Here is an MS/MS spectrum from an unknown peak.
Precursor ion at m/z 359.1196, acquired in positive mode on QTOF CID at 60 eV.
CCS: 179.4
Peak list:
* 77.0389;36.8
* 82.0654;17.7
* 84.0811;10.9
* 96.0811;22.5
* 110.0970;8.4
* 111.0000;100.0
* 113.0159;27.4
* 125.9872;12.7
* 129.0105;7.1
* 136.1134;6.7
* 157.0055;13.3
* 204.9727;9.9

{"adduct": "[M+H]+", "neutral_mass": "358.1118", "precursor_ion": "C16H24ClN2O3S+", "fragments": "113.0159 C6H6Cl+, 111.0000 C6H4Cl+, 96.0811 C6H10N+, 82.0654 C5H8N+, 77.0389 C6H5+", "diagnostic_ions": "84.0811 = tetrahydropyridinium (piperidine type), 77.0389 = phenyl", "formula": "C16H23ClN2O3S", "rdbe": "6", "groups": "methoxy; secondary amine; sulfonamide; benzene ring; piperidine; pyrrolidine; aryl chloride", "smiles": "COc1ccc(Cl)cc1S(=O)(=O)N1CCCCC1C1CCNC1", "name": "1-(5-chloro-2-methoxybenzenesulfonyl)-2-(pyrrolidin-3-yl)piperidine"}
